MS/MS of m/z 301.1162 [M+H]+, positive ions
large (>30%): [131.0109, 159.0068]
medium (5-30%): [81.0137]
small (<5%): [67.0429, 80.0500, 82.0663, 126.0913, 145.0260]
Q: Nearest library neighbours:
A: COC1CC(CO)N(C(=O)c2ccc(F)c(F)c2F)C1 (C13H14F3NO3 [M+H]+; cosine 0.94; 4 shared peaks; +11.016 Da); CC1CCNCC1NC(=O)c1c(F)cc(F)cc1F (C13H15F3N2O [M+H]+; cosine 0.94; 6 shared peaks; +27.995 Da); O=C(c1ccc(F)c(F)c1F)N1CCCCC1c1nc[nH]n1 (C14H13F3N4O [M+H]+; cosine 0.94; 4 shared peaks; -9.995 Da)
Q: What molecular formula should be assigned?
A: C14H15F3N2O2
Q: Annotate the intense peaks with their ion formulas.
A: 159.0068 C7H2F3O+; 131.0109 C6H2F3+
Q: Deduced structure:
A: CN1CCOC2CN(C(=O)c3c(F)ccc(F)c3F)CC21
Q: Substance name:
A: 4-methyl-6-(2,3,6-trifluorobenzoyl)-octahydropyrrolo[3,4-b][1,4]oxazine
Q: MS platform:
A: Bruker timsTOF Pro 2
Q: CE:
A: 60 eV
Q: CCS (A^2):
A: 158.6
